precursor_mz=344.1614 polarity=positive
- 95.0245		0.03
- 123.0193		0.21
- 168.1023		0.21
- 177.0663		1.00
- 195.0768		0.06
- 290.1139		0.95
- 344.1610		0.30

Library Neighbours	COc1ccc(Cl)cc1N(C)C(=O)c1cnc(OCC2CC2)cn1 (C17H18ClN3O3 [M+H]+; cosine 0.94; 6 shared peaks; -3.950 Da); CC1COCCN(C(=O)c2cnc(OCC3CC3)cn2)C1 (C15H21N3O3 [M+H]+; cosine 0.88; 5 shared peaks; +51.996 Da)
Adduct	[M+H]+
Formula	C18H21N3O4
Fragments	290.1139 C14H16N3O4+, 177.0663 C9H9N2O2+, 168.1023 C9H14NO2+
Smiles	COc1cc(OC)cc(N(C)C(=O)c2cnc(OCC3CC3)cn2)c1
Name	5-(cyclopropylmethoxy)-N-(3,5-dimethoxyphenyl)-N-methylpyrazine-2-carboxamide
Instrument	Bruker timsTOF Pro 2
Collision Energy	20 eV
Ccs	185.3
